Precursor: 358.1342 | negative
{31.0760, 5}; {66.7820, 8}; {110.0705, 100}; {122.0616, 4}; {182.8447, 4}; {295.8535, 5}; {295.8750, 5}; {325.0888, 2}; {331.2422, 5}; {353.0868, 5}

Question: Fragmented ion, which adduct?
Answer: [M-H]-
Question: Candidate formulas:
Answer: C17H21N5O2S (-0.3 ppm), C16H25NO6S (+3.4 ppm), C9H26ClN9S2 (-7.3 ppm); 67 CHNOPSFCl formulas within 10 ppm
Question: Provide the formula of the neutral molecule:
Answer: C17H21N5O2S
Question: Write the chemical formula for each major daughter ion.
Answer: 122.0616 C7H8NO-, 110.0705 C5H8N3-
Question: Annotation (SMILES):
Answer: CCc1nsc(N2CCN(C(=O)NC3COc4ccccc43)CC2)n1
Question: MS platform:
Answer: Bruker timsTOF Pro 2
Question: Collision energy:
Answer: 40 eV
Question: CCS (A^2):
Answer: 202.8
